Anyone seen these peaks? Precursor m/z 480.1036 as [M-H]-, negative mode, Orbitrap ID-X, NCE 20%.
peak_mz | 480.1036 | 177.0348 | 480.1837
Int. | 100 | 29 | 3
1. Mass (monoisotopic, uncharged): 481.1108
2. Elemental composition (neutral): C24H20FN3O5S
3. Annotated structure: CCOC(=O)c1sc(N2C(=O)C(=O)C(=C(O)c3ccc(C)c(F)c3)C2c2cccnc2)nc1C
